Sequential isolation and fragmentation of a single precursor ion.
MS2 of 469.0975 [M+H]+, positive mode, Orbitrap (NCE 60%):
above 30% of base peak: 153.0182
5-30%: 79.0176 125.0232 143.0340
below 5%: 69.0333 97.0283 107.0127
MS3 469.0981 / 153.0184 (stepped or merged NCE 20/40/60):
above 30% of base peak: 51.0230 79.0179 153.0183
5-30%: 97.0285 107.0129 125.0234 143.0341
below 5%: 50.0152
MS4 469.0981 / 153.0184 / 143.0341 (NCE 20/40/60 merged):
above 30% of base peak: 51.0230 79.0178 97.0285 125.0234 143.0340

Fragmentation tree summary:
C20H21O13+, minus C13H16O9 gives C7H5O4+
FORMULA	C20H20O13
NP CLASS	Shikimates and Phenylpropanoids > Phenolic acids (C6-C1)
SMILES	O=C(OCC1OCC(OC(=O)c2cc(O)c(O)c(O)c2)C(O)C1O)c1cc(O)c(O)c(O)c1
NAME	Ginnalin a
MAIN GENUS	Acer
